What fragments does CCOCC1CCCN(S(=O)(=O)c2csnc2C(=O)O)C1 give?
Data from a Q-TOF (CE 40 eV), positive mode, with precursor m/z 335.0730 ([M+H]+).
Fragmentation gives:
> 96.0816/0.41 "C6H10N+"
> 97.0893/0.55 "C6H11N+"
> 98.0966/0.41 "C6H12N+"
> 114.0917/0.49 "C6H12NO+"
> 147.9534/1.00 "C3H2NO2S2+"
> 190.9947/0.51 "C5H7N2O2S2+"
> 191.9431/0.82 "C4H2NO4S2+"
> 202.9591/0.38 "C5H3N2O3S2+"
CCS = 163.7
